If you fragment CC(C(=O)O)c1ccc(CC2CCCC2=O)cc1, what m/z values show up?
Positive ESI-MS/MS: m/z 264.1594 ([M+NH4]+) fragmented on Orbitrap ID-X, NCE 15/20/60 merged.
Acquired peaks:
strong (>30%): 201.1272
medium (5-30%): 117.0694 264.1590
weak (<5%): 91.0538 107.0487 115.0538 118.0772 155.0849 183.1163 247.1324
